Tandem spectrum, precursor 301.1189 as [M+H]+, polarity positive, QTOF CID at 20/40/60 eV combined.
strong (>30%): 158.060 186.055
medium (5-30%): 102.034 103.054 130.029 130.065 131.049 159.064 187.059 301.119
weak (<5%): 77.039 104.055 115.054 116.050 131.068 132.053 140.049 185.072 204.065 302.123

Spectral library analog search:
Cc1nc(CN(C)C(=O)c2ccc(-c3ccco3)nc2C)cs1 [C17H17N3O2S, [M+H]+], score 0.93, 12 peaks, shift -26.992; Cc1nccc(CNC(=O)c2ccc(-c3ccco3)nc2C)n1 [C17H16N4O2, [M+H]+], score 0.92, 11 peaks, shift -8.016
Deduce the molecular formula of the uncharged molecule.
C16H16N2O4
Signature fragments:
77.039 = phenyl
Functional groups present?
carboxylic acid; amide; benzene ring; pyridine
Please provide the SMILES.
Cc1c(C(=O)NC2CC(C(=O)O)C2)[nH]c(=O)c2ccccc12
